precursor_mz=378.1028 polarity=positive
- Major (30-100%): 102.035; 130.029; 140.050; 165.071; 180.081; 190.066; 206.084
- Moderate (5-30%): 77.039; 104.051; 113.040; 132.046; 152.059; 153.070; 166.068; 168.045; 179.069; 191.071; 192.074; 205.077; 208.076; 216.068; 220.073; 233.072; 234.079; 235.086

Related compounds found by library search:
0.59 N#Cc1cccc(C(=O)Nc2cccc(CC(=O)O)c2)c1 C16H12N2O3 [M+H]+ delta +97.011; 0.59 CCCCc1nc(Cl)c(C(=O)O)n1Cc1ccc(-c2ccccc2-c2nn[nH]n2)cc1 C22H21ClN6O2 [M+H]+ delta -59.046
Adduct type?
[M+H]+
How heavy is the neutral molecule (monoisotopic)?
377.0946
Molecular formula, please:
C19H15N5O2S
Which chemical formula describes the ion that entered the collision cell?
C19H16N5O2S+
SMILES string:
Cc1nnc(NC(=O)c2cc(C3CC3)nc3onc(-c4ccccc4)c23)s1
MS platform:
Bruker timsTOF Pro 2
Which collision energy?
60 eV
Collision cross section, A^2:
186.5
